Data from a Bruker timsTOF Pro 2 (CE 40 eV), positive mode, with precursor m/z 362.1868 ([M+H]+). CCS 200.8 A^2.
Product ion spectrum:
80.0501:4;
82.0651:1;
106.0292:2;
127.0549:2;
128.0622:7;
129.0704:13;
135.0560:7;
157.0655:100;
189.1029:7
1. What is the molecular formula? C22H23N3O2
2. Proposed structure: c1cc(C(=O)N2CCC(NC(=O)c3ccc4c(c3)CCC=C4)CC2)ccn1
